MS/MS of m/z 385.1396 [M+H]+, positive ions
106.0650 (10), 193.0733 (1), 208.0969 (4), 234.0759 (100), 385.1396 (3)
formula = C20H20N2O6
rdbe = 12
groups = carboxylic acid; amide; methoxy; benzene ring; indole
smiles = COc1cc2cc(C(=O)NC(C(=O)O)c3ccccc3)[nH]c2c(OC)c1OC
instrument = Orbitrap ID-X
collision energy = NCE 15%
